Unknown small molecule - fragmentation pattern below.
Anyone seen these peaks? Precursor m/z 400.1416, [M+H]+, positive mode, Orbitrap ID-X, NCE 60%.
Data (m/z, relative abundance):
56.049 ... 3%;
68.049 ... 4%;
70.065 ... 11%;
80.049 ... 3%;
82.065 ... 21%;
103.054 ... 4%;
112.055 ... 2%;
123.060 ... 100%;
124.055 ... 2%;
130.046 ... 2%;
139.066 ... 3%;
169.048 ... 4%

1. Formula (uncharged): C17H20F3N5OS
2. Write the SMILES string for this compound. CSCc1cc(F)ccc1CNC(=O)c1nnn(C2CCNC2)c1C(F)F
